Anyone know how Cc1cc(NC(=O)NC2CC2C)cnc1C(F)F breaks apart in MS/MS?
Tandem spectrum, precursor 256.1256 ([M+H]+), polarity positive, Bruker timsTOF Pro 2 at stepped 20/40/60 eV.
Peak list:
strong (>30%): 185.053 165.046 139.067
medium (5-30%): 256.126 159.073 119.024 145.040 117.045
weak (<5%): 92.050 110.040 90.034 119.061 83.029 91.029 112.056 72.081 95.029 122.040 102.034
Ion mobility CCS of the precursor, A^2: 158.5
